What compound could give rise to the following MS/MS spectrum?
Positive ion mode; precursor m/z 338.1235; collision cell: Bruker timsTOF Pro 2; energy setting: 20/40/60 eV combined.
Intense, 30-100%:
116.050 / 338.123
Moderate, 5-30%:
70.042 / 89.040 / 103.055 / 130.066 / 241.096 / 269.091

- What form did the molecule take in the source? [M+H]+
- Determine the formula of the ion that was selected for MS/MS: C15H15F3N5O+
- What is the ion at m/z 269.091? C13H12F3N2O+
- Composition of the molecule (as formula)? C15H14F3N5O
- Give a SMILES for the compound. CC(C(=O)N(Cc1ccc(C#N)cc1)CC(F)(F)F)n1cncn1
- Name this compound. N-[(4-cyanophenyl)methyl]-2-(1H-1,2,4-triazol-1-yl)-N-(2,2,2-trifluoroethyl)propanamide
